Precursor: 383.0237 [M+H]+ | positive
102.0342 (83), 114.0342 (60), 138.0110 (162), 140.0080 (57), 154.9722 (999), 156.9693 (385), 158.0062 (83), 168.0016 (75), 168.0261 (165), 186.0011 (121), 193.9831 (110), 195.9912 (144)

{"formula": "C17H10ClF3N2OS", "smiles": "O=C(Nc1ccccc1C(F)(F)F)c1cnc(-c2ccccc2Cl)s1", "instrument": "Bruker timsTOF Pro 2", "collision_energy": "60 eV", "ccs": "181.7"}
